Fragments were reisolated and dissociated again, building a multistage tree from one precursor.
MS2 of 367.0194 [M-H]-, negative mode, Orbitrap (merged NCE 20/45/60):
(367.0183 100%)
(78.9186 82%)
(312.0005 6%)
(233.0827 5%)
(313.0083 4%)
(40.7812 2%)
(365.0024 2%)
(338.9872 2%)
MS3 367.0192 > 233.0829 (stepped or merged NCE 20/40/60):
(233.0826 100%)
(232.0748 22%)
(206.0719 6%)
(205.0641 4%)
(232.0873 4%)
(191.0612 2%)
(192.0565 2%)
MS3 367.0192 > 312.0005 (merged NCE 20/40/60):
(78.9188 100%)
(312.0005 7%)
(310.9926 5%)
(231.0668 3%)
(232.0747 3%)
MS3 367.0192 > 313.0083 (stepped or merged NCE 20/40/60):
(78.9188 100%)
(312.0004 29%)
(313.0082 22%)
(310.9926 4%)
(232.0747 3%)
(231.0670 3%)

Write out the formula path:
C17H12BrN4O- -(C3H3BrO)-> C14H9N4-
C17H12BrN4O- -(C3H2O)-> C14H10BrN4-
1. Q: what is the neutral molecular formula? C17H13BrN4O
2. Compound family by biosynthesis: Alkaloids > Anthranilic acid alkaloids > Acridone alkaloids
3. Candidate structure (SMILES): C=CC(=O)Nc1ccc2ncnc(Nc3cccc(Br)c3)c2c1
